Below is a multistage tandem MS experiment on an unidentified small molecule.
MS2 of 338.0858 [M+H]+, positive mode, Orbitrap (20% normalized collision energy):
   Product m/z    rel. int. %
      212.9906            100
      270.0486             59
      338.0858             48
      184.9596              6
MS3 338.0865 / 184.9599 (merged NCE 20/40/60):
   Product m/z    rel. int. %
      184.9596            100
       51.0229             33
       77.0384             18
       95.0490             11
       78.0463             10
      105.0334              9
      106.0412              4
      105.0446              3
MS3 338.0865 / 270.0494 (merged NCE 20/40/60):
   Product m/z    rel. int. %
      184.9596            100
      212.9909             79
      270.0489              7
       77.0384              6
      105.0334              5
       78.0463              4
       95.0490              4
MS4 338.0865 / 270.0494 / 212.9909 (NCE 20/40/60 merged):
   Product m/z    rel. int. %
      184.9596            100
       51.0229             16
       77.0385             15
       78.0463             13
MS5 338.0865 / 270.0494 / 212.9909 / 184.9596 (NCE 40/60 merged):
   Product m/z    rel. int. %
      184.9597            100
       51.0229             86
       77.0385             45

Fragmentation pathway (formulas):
C15H21BrN3O+, minus C8H15N3 gives C7H6BrO+
C15H21BrN3O+, minus C3H4N2 gives C12H17BrNO+, minus C3H7N gives C9H10BrO+, minus C2H4 gives C7H6BrO+
formula: C15H20BrN3O
smiles: CCOc1ccc(CNCCCn2ccnc2)cc1Br
